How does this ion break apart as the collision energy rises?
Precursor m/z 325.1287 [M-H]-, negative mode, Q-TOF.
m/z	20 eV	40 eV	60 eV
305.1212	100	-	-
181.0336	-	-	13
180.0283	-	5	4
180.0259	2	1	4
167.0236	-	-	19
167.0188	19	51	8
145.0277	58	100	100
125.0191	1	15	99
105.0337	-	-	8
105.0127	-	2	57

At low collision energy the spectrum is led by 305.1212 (C15H15F2N4O-); at high energy, 145.0277 (C7H4F3-) takes over.
From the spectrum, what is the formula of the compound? C15H17F3N4O. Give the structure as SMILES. CC(C)c1nnc(CNC(=O)Cc2cc(F)c(F)cc2F)n1C.
